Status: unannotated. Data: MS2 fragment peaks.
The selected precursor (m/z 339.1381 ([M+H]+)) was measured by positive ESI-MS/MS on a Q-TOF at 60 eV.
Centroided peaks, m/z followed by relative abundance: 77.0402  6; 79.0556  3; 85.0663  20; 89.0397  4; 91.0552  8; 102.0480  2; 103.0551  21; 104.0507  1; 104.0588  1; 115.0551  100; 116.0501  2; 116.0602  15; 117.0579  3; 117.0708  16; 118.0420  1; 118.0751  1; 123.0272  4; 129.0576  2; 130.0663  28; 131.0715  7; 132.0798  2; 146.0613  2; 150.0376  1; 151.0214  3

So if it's [M+H]+, the molecule itself is 339.1381 - 1.0073 = 338.1308 Da.
Formula: C16H22N2O4S, +2.4 ppm, RDBE 7 (one of 68 candidates at 10 ppm).
Major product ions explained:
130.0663 C9H8N+, loss of C7H15NO4S
123.0272 C7H7S+, loss of C9H16N2O4
117.0708 C9H9+, loss of C7H14N2O4S
115.0551 C9H7+, loss of C7H16N2O4S
103.0551 C8H7+, loss of C8H16N2O4S
91.0552 C7H7+, loss of C9H16N2O4S; benzyl/tropylium
89.0397 C7H5+, loss of C9H18N2O4S
85.0663 C5H9O+, loss of C11H14N2O3S
77.0402 C6H5+, loss of C10H18N2O4S; phenyl
Hence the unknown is S(=O)(=O)(NC)c1cccc2c1CCN(C(=O)C1OCCC1C)C2, corresponding to C16H22N2O4S.
